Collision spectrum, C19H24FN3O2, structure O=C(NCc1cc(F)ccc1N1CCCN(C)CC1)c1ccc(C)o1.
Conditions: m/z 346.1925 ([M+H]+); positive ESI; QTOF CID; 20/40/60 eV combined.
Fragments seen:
dominant: 109.0328 [C6H4FN+] 346.1930 [C19H25FN3O2+] | intermediate: 84.0808 [C5H10N+] 135.0483 [C8H6FN+] 136.0561 [C8H7FN+] 138.0719 [C8H9FN+] 150.0718 [C9H9FN+] 152.0873 [C9H11FN+] 164.0877 [C10H11FN+] 178.1030 [C11H13FN+] 209.1456 [C12H18FN2+] 221.1457 [C13H18FN2+] | minor: 82.0652 [C5H8N+] 124.0564 [C7H7FN+] 148.0563 [C9H7FN+] 149.0632 [C9H8FN+] 162.0715 [C10H9FN+] 176.0875 [C11H11FN+] 193.1136 [C11H14FN2+] 206.1220 [C12H15FN2+]
